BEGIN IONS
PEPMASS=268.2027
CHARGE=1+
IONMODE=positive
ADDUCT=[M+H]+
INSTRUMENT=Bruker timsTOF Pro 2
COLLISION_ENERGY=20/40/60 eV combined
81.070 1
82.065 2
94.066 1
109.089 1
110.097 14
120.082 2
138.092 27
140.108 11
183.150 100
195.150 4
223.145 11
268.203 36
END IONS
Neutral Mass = 267.1947
Formula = C14H25N3O2
Groups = amide; tertiary amine; piperidine
Name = N-ethyl-1-{1-[(prop-2-en-1-yl)carbamoyl]ethyl}piperidine-4-carboxamide
Smiles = C=CCNC(=O)C(C)N1CCC(C(=O)NCC)CC1
